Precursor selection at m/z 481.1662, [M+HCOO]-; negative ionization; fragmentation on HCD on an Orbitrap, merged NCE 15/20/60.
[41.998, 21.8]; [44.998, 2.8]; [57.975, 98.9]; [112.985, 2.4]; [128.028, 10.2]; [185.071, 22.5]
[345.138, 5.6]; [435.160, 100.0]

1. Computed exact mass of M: 436.1681
2. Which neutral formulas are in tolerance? C22H24N6O2S (-0.3 ppm), C22H30ClN2O3P (-0.6 ppm), C17H27F2N4O5P (-1.6 ppm), C24H24F4O3 (+4.2 ppm); 105 CHNOPSFCl formulas within 5 ppm
3. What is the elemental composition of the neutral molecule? C22H24N6O2S
4. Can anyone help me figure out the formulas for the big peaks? 435.160 C22H23N6O2S-, 41.998 CNO-
5. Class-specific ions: 41.998 = cyanate
6. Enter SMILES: CC1CCCN(c2nn3c(C(=O)NCCc4c[nH]c5ccccc45)cc(=O)nc3s2)C1
